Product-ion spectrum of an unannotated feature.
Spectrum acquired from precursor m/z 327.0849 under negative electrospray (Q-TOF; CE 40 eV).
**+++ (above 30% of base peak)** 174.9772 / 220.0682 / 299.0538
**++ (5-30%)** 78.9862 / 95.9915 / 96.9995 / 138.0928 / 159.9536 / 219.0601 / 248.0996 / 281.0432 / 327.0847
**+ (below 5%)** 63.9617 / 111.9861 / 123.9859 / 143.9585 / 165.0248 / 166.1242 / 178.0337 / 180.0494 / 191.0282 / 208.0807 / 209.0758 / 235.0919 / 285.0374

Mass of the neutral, [M-H]- basis: 327.0849 + 1.0073 = 328.0922 Da
At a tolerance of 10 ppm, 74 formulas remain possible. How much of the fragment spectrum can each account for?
C12H20ClF2N2O2P +0.8 ppm, 80%
C14H20N2O3S2 +2.0 ppm, 96%
C11H16ClF3N4O2 +2.4 ppm, 76%
Record: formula C14H20N2O3S2; mass accuracy +2.0 ppm; RDBE 6; chosen by fragment support.
Assigned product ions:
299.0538 C12H15N2O3S2-, loss of ethylene (C2H4)
220.0682 C11H12N2OS-, loss of C3H7O2S
174.9772 C5H5NO2S2-, loss of C9H14NO
138.0928 C8H12NO-, loss of C6H7NO2S2
96.9995 C4H3NS-, loss of C10H16NO3S
95.9915 C4H2NS-, loss of C10H17NO3S
78.9862 CH3O2S-, loss of C13H16N2OS
Structural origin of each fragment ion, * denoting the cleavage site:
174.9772 *Nc1sccc1S(C)(=O)=O
96.9995 *Nc1sccc1*
95.9915 *Nc1sccc1*
78.9862 *S(C)(=O)=O
Which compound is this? 1-cyclopropyl-N-(3-methanesulfonylthiophen-2-yl)piperidine-4-carboxamide, C14H20N2O3S2, SMILES CS(=O)(=O)c1ccsc1NC(=O)C1CCN(C2CC2)CC1.
